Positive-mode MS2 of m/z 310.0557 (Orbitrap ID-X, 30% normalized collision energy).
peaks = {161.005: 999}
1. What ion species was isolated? [M+H]+
2. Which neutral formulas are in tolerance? C14H15NO3S2 (-3.0 ppm), C6H14ClF2N5O3S (+3.3 ppm), C12H6F3N5O2 (+3.4 ppm), C13H15Cl2F2NO (-4.7 ppm); 32 CHNOPSFCl formulas within 5 ppm
3. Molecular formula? C14H15NO3S2
4. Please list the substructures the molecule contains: amide, sulfone, benzene ring, pyrrolidine, thiophene
5. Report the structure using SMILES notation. CS(=O)(=O)C1CCN(C(=O)c2ccc3sccc3c2)C1
